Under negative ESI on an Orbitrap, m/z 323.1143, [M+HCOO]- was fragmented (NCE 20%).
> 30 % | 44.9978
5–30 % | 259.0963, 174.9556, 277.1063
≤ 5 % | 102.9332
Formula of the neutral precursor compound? C15H18O5. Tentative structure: CC1=C2C(O)C(=O)OC(c3ccoc3)C2(C)CCC1O. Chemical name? dictamdiol A. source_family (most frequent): Rutaceae.
